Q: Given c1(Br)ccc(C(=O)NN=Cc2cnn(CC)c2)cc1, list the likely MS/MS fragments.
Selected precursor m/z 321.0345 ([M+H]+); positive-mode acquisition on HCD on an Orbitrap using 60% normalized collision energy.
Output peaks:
Strong [over 30%] at m/z 94.0396 [C4H4N3+]	182.9436 [C7H4BrO+].
Medium [5 to 30%] at m/z 69.0443 [C3H5N2+]	97.0756 [C5H9N2+]	122.0708 [C6H8N3+]	172.9594.
Weak [up to 5%] at m/z 67.0286 [C3H3N2+].
